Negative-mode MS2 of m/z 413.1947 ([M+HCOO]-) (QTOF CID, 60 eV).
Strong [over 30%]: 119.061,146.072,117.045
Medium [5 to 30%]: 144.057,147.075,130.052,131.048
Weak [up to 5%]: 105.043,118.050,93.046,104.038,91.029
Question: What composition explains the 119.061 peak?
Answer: C7H7N2-
Question: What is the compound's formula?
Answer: C19H24N6O2
Question: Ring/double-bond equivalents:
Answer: 11
Question: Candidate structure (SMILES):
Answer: CC(C)n1cc(C2OCCC2NC(=O)NCc2ccc3cncn3c2)cn1
